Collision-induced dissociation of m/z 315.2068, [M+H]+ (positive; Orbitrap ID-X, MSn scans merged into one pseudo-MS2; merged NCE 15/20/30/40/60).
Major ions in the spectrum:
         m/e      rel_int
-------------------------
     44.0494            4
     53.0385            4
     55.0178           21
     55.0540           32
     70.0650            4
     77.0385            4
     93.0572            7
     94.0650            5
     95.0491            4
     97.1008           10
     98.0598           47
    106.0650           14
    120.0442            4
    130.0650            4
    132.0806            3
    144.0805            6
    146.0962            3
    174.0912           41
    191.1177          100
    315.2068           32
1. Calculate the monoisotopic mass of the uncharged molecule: 314.1994
2. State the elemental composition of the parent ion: C19H27N2O2+
3. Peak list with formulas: 191.1177 C11H15N2O+; 174.0912 C11H12NO+; 98.0598 C5H8NO+
4. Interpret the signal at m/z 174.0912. C11H12NO+
5. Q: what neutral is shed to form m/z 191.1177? C8H12O
6. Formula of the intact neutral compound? C19H26N2O2
7. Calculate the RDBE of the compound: 8
8. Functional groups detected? amide, lactam, benzene ring
9. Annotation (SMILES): O=C(CC1CCCCC1)NCC1CC(=O)N(c2ccccc2)C1
